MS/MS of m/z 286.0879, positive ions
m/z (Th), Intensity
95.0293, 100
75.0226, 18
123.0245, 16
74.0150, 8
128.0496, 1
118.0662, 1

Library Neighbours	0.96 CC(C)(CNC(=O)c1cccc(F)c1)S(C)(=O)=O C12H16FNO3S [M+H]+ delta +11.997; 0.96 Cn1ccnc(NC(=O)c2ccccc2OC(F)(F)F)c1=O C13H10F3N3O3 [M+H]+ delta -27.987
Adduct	[M+H]+
Formula	C16H12FNO3
Fragments	123.0245 C7H4FO+, 95.0293 C6H4F+, 75.0226 C6H3+, 74.0150 C6H2+
Smiles	c1ccc(F)cc1C(=O)N1CCc2cc(C(=O)O)ccc21
Instrument	Bruker timsTOF Pro 2
Collision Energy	60 eV
Ccs	165.0
